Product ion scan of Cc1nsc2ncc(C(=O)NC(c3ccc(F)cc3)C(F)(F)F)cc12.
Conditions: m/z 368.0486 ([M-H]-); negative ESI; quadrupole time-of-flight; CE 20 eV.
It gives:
HIGH [above 30% of base peak]: 308.0305,328.0360,368.0483
MID [5-30%]: 280.0350,301.0263,327.0285,348.0423
LOW [below 5%]: 198.0177
